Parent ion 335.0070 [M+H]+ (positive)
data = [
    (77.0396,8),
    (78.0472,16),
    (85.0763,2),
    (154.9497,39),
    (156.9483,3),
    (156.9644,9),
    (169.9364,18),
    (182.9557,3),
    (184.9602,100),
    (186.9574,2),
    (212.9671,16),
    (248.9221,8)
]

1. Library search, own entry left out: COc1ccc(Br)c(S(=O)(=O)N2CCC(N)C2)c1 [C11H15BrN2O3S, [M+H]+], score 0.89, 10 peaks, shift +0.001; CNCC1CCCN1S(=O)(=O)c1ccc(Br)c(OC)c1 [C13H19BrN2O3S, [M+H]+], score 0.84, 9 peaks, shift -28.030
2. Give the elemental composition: C11H15BrN2O3S
3. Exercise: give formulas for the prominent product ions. 184.9602 C7H6BrO+, 169.9364 C6H3BrO+, 154.9497 C6H4Br+
4. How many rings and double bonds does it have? 5
5. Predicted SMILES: COc1cc(S(=O)(=O)N2CCC(N)C2)ccc1Br
6. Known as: (3S)-1-(4-bromo-3-methoxybenzenesulfonyl)pyrrolidin-3-amine
7. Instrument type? Bruker timsTOF Pro 2
8. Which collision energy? 40 eV
9. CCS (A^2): 172.0
